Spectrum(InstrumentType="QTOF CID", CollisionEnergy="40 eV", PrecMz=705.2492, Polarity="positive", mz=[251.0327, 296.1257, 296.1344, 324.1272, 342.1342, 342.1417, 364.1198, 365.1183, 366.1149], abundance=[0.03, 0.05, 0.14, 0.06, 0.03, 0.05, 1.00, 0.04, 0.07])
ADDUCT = [2M+Na]+
FORMULA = C16H23NO5S
FRAGMENTS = 364.1198 C16H23NNaO5S+
NAME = (2R)-2-{2-[3-(ethanesulfonyl)phenyl]acetamido}-4-methylpentanoic acid
SMILES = CCS(=O)(=O)c1cccc(CC(=O)NC(CC(C)C)C(=O)O)c1
